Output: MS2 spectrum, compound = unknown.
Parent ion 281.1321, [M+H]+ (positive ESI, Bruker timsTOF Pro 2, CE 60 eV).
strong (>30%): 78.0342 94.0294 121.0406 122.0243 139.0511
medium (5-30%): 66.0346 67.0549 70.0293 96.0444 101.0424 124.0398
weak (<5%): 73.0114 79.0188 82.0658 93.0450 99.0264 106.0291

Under [M+H]+, neutral M equals 281.1321 - 1.0073 = 280.1248 Da.
The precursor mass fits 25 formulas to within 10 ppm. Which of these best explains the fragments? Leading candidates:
C14H20N2O2S +1.0 ppm, 100%
C11H21FN2O3S -3.1 ppm, 67%
C9H21ClN6S +4.0 ppm, 70%
C7H17FN8OS +6.5 ppm, 85%
C14H17FN2O3 +8.9 ppm, 95%
Result: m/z 101.0424 explained (C5H9S+, C14H20N2O2S); not explained (C14H17FN2O3).
Formula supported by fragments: C14H20N2O2S, +1.0 ppm, RDBE 6.
Consistent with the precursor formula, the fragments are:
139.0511 C6H7N2O2+, loss of C8H14S
124.0398 C6H6NO2+, loss of C8H15NS
122.0243 C6H4NO2+, loss of C8H17NS
121.0406 C6H5N2O+, loss of C8H16OS
101.0424 C5H9S+, loss of C9H12N2O2
96.0444 C5H6NO+, loss of C9H15NOS
94.0294 C5H4NO+, loss of C9H17NOS
78.0342 C5H4N+, loss of C9H17NO2S
67.0549 C5H7+, loss of C9H14N2O2S
Each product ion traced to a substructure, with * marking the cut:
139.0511 *NC(=O)c1ccc(O*)nc1
124.0398 *Oc1ccc(C(*)=O)cn1
122.0243 *Oc1ccc(C(*)=O)cn1
121.0406 *NC(=O)c1ccc(*)nc1
Output: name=6-(propan-2-yloxy)-N-(thian-4-yl)pyridine-3-carboxamide; formula=C14H20N2O2S; smiles=CC(C)Oc1ccc(C(=O)NC2CCSCC2)cn1
